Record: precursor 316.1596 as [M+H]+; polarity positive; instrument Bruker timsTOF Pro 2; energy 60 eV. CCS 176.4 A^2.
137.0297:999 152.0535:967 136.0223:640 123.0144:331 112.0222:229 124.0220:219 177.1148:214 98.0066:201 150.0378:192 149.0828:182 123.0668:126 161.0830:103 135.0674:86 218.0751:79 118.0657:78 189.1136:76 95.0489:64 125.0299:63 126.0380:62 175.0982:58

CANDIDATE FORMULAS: C11H24F2N3O3P (0.0 ppm), C12H24ClF2N3O2 (-0.6 ppm), C16H21N5S (+1.8 ppm); 31 CHNOPSFCl formulas within 10 ppm
FORMULA: C16H21N5S
SMILES: c1nc(NCC2CC2)cc(N2CCCC(c3nccs3)C2)n1
NAME: N-(cyclopropylmethyl)-6-[3-(1,3-thiazol-2-yl)piperidin-1-yl]pyrimidin-4-amine
